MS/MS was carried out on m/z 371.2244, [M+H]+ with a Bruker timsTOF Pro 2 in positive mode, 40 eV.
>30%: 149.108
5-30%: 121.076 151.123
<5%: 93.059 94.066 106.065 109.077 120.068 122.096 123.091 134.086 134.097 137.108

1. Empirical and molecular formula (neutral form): C21H27FN4O
2. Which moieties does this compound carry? amide; tertiary amine; aniline nitrogen; benzene ring; pyridine; piperidine; aryl fluoride
3. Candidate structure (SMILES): CCN(C)c1ccc(CN2CCC(C(=O)Nc3ccc(F)cc3)CC2)cn1
